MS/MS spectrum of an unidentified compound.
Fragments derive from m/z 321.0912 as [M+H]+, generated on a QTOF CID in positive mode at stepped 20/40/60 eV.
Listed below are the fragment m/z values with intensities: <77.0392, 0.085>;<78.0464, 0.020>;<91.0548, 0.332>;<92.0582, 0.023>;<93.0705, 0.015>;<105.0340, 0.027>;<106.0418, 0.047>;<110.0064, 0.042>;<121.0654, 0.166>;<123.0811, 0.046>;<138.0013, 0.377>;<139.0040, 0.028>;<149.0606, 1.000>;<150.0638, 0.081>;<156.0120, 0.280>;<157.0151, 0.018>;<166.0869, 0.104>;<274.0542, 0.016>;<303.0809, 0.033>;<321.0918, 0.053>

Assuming [M+H]+, subtracting the adduct gives 321.0912 - 1.0073 = 320.0839 Da for the neutral.
Entry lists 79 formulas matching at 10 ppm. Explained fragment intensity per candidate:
C12H17FN2O5S -0.9 ppm, 98%
C13H10F2N6O2 +1.9 ppm, 81%
C15H16N2O4S +2.6 ppm, 98%
Parsimony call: C15H16N2O4S (+2.6 ppm, RDBE 9) beats C12H17FN2O5S, which covers the fragments equally but needs more heteroatom kinds.
Given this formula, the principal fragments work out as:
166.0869 C9H12NO2+, loss of C6H5NO2S
156.0120 C6H6NO2S+, loss of C9H11NO2
149.0606 C9H9O2+, loss of C6H8N2O2S
138.0013 C6H4NOS+, loss of C9H13NO3
121.0654 C8H9O+, loss of C7H8N2O3S
91.0548 C7H7+, loss of C8H10N2O4S
77.0392 C6H5+, loss of C9H12N2O4S; phenyl
Putative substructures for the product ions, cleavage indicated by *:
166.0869 *NC(=O)c1ccc(C)c(OC)c1
156.0120 *CCc1nc(C(=O)O)cs1
149.0606 *C(=O)c1ccc(C)c(OC)c1
138.0013 *CCc1nc(C(*)=O)cs1
Hit: 2-{2-[(3-methoxy-4-methylphenyl)formamido]ethyl}-1,3-thiazole-4-carboxylic acid, C15H16N2O4S, O=C(O)c1csc(CCNC(=O)c2ccc(C)c(OC)c2)n1
